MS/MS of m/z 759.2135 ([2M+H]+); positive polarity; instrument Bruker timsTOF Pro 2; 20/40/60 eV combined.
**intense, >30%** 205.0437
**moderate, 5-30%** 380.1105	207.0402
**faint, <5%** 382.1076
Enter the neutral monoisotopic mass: 379.1024
State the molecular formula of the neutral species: C17H21N3O3S2
Q: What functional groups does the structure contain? ester; amide; thioether; thiazole
Any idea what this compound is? ethyl 4-[2,5-dimethyl-1-(1,3-thiazol-2-yl)-1H-pyrrole-3-carbonyl]thiomorpholine-3-carboxylate
Report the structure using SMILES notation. s1ccnc1-n1c(C)cc(C(=O)N2CCSCC2C(=O)OCC)c1C
